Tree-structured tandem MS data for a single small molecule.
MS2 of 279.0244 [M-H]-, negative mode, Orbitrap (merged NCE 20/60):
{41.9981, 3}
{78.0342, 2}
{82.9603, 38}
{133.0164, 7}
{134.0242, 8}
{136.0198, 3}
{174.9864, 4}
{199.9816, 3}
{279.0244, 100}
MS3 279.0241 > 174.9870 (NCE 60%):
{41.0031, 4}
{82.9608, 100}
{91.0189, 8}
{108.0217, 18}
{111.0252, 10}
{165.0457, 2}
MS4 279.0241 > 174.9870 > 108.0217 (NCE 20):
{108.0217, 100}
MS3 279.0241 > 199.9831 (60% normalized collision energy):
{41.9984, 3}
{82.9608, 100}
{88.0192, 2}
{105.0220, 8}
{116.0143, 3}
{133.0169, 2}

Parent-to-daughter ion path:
C12H8FN2O3S- -(C5H5N)-> C7H3FNO3S-
What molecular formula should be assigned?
C12H9FN2O3S
Predicted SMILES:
O=C(Nc1ccc(S(=O)(=O)F)cc1)c1ccncc1
